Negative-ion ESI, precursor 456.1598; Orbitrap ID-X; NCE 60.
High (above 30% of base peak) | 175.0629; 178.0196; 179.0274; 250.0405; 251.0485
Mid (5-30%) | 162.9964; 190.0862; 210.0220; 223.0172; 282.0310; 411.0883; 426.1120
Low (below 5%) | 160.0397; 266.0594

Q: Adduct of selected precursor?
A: [M-H]-
Q: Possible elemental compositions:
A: C23H27N3O5S (-0.1 ppm), C22H25FN5O3P (-1.8 ppm), C16H21F6N7O2 (+2.2 ppm), C16H30ClF2N7S2 (+2.2 ppm), C21H24ClF4N5 (+3.2 ppm); 113 CHNOPSFCl formulas within 5 ppm
Q: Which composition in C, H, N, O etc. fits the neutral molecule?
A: C23H27N3O5S
Q: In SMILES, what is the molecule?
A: CCOC(=O)c1sc2nc(CN3CCc4cc(OC)c(OC)cc4C3C)[nH]c(=O)c2c1C
